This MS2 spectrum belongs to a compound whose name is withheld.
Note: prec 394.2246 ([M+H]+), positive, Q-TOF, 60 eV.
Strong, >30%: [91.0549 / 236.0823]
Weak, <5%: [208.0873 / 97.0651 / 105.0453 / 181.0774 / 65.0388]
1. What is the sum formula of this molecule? C22H27N5O2
2. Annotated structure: CN(C)C1(CNC(=O)c2cnc3c(cnn3Cc3ccccc3)c2)CCOCC1
